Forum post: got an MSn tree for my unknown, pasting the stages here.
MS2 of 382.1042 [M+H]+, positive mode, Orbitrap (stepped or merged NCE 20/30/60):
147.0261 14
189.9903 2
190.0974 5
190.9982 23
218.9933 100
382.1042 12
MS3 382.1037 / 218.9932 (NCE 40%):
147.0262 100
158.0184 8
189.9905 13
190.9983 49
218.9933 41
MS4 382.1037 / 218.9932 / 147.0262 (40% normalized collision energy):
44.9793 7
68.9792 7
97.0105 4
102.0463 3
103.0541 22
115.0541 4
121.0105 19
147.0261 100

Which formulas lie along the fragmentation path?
C20H20N3OS2+, minus C9H13N3 gives C11H7OS2+
{"formula": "C20H19N3OS2", "smiles": "O=C(c1cc2c(s1)-c1ccsc1CC2)N1CCN(c2ccccn2)CC1"}
